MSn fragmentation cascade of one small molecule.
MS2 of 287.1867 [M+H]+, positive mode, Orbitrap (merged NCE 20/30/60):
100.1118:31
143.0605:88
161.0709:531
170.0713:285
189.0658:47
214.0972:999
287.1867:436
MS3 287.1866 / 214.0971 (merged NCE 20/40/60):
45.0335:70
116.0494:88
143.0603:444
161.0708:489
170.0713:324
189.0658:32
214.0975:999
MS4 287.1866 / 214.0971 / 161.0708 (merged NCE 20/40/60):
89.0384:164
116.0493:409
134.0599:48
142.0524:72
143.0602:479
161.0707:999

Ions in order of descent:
C16H23N4O+, minus C4H11N gives C12H12N3O+, minus C3H3N gives C9H9N2O+
{"formula": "C16H22N4O", "smiles": "CCN(CC)CCNC(=O)c1ccc2cc(N)ccc2n1"}
